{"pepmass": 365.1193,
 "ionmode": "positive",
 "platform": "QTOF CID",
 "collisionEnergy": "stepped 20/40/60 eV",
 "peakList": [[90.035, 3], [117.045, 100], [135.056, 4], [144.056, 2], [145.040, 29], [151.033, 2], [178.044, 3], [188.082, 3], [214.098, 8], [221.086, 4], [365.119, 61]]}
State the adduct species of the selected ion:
[M+H]+
State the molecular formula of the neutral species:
C18H16N6OS
Molecular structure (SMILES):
O=C(c1ccc2cc[nH]c2n1)N1CCN(c2ncnc3ccsc23)CC1
State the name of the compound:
1-{1H-pyrrolo[2,3-b]pyridine-6-carbonyl}-4-{thieno[3,2-d]pyrimidin-4-yl}piperazine
